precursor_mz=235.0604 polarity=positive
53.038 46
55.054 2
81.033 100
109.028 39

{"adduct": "[M+H]+", "neutral_mass": "234.0528", "candidate_formulas": "C12H10O5 (+1.3 ppm), C10H12F2O2S (+2.2 ppm), C13H6N4O (-4.4 ppm); 8 CHNOPSFCl formulas within 5 ppm", "formula": "C12H10O5", "fragments": "109.028 C6H5O2+, 81.033 C5H5O+, 53.038 C4H5+", "groups": "aldehyde, furan", "smiles": "c1(COCc2ccc(C=O)o2)ccc(C=O)o1", "name": "Cirsiumaldehyde", "instrument": "Orbitrap ID-X", "collision_energy": "NCE 60"}
